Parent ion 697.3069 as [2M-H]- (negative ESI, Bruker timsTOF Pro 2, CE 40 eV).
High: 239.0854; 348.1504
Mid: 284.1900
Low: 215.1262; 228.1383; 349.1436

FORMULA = C16H23N5O2S
SMILES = CCc1nc(CNc2ccc(C)c(S(=O)(=O)NC3CC3)c2C)n[nH]1
